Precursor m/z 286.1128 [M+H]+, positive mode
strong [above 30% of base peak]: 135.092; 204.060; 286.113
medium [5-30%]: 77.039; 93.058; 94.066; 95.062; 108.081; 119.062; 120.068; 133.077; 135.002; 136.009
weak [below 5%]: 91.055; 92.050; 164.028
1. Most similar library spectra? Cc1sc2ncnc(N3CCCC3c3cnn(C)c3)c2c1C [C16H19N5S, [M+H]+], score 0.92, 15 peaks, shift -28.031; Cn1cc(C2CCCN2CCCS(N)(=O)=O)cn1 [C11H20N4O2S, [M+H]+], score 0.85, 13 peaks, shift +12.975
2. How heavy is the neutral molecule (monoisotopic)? 285.1048
3. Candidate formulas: C15H21Cl2N (+1.5 ppm), C8H14F3N5O3 (+2.3 ppm), C14H15N5S (+2.5 ppm), C13H17ClFN3O (+3.9 ppm); 26 CHNOPSFCl formulas within 10 ppm
4. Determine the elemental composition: C14H15N5S
5. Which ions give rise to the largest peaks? 204.060 C10H10N3S+; 136.009 C6H4N2S+; 135.092 C8H11N2+; 133.077 C8H9N2+; 108.081 C7H10N+; 95.062 C5H7N2+; 94.066 C6H8N+; 93.058 C6H7N+
6. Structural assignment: c1csc2ncnc(N3CCCC3c3cnn(C)c3)c12
7. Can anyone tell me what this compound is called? 1-methyl-4-(1-{thieno[2,3-d]pyrimidin-4-yl}pyrrolidin-2-yl)-1H-pyrazole
8. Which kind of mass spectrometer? Bruker timsTOF Pro 2
9. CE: 20/40/60 eV combined
10. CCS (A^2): 164.3
